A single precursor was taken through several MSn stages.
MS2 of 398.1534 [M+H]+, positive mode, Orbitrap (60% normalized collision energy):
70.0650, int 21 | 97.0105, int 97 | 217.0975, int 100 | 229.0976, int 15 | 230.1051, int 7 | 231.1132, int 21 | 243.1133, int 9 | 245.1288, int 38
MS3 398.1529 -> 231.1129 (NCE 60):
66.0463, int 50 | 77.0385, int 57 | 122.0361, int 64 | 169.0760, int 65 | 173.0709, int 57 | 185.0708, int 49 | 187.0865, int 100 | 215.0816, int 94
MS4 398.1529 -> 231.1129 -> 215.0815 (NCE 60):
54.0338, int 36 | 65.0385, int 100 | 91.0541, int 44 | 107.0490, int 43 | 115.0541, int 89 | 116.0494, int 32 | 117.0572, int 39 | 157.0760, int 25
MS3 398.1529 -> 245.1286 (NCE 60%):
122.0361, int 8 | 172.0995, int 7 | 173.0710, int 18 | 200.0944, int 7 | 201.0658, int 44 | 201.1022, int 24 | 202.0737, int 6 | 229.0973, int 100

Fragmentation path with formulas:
C21H24N3O3S+ -(C8H9NOS)-> C13H15N2O2+ -(CH4)-> C12H11N2O2+
C21H24N3O3S+ -(C7H7NOS)-> C14H17N2O2+
What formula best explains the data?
C21H23N3O3S
Report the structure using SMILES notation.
COc1ccc(-c2cc3n(n2)CCCN(C(=O)Cc2cccs2)C3)cc1OC
